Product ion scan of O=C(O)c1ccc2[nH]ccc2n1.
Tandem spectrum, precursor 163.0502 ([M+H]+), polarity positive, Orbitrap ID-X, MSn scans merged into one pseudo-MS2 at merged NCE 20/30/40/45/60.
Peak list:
63.0228 | 0.178
64.0181 | 0.050
80.0494 | 0.027
90.0337 | 0.172
117.0446 | 0.650 C7H5N2+
135.0551 | 1.000 C7H7N2O+
145.0397 | 0.043 C8H5N2O+
163.0503 | 0.821 C8H7N2O2+
